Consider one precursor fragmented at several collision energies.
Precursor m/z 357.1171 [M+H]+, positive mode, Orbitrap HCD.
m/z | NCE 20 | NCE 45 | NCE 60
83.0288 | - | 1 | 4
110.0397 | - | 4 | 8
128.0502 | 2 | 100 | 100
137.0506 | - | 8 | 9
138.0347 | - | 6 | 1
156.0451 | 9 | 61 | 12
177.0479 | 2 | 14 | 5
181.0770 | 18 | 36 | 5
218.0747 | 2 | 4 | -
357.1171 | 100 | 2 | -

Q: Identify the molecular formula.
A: C18H17FN4OS
Q: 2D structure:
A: Cc1cc(F)cnc1C(=O)N1CCN(c2nsc3ccccc23)CC1
